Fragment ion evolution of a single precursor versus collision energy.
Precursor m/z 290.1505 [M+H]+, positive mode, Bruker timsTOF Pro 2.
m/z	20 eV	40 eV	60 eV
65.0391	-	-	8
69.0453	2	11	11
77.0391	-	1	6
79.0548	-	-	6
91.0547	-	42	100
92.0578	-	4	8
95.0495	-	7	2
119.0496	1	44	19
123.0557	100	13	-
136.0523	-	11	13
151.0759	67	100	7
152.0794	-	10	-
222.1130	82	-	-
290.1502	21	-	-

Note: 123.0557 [C6H7N2O+] is the top peak at low CE, replaced by 91.0547 [C7H7+] once the energy is high.
{"fragments": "222.1130 C12H16NO3+, 151.0759 C9H11O2+, 136.0523 C6H6N3O+, 123.0557 C6H7N2O+, 119.0496 C8H7O+, 91.0547 C7H7+, 69.0453 C3H5N2+", "formula": "C15H19N3O3", "smiles": "C(CC(=O)NCCc1ccc(O)c(OC)c1)n1cccn1", "name": "N-[2-(4-hydroxy-3-methoxyphenyl)ethyl]-3-(1H-pyrazol-1-yl)propanamide"}
